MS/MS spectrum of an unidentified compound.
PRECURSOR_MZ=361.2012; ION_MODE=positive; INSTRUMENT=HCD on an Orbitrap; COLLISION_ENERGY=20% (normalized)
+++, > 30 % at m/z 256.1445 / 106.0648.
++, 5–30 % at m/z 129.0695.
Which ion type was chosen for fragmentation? [M+H]+. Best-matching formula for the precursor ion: C22H25N4O+. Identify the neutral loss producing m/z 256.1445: C7H7N. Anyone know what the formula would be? C22H24N4O. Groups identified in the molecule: amide, benzene ring, pyridine, pyrazole. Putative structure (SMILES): Cc1ccccc1C1(C(=O)Nc2ccn(CCc3ccncc3)n2)CCC1.
